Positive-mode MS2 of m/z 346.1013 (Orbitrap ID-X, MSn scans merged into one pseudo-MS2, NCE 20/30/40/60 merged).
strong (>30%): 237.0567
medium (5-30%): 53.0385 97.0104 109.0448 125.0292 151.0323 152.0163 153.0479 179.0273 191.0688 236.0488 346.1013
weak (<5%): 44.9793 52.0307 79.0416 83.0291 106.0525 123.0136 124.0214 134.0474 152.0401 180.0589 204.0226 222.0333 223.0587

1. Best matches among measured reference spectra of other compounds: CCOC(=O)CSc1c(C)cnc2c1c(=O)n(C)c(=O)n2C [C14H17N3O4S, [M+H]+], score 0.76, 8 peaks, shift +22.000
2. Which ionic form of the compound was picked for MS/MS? [M+H]+
3. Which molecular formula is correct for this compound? C17H16FN3O2S
4. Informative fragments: 109.0448 = fluorobenzyl
5. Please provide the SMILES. Cc1cnc2c(c1SCc1ccccc1F)c(=O)n(C)c(=O)n2C
